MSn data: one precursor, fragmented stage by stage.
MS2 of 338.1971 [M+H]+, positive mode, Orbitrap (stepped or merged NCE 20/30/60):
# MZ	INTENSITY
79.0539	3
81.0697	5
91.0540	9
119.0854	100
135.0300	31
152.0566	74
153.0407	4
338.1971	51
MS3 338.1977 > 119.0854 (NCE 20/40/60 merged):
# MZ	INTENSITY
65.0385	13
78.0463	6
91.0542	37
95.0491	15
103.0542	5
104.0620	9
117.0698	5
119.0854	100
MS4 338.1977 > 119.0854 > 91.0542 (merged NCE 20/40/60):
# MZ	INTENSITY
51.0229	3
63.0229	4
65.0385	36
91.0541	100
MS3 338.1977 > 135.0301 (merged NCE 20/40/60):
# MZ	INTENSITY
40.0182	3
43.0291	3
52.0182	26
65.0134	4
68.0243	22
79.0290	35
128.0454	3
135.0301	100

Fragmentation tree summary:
C19H24N5O+ -(C10H13N5O)-> C9H11+ -(C2H4)-> C7H7+
C19H24N5O+ -(C14H21N)-> C5H3N4O+
Q: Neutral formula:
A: C19H23N5O
Q: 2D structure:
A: Cc1ccc(C2(CNc3nc4[nH]ncc4c(=O)[nH]3)CCCC2)c(C)c1
